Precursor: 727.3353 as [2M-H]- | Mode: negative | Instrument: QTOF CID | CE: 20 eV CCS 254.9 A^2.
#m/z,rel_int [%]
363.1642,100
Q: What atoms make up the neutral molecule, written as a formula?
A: C18H22F2N4O2
